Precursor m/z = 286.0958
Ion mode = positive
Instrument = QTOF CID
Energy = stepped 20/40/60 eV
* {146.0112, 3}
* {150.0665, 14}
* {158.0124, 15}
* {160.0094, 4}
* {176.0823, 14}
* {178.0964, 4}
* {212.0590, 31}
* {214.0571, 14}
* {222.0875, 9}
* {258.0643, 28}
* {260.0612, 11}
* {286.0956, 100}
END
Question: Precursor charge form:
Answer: [M+H]+
Question: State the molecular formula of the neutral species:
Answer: C12H16ClN3O3
Question: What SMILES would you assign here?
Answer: CCOC(=O)C1CCCN(c2cn[nH]c(=O)c2Cl)C1
